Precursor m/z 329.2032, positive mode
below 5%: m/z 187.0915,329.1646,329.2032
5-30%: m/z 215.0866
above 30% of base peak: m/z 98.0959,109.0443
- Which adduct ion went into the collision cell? [M+H]+
- Neutral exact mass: 328.1951
- Which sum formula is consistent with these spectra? C20H25FN2O
- Annotated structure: Fc1ccccc1COc1ccccc1CNCC1CCNCC1
- MS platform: Orbitrap ID-X
- Energy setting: NCE 30
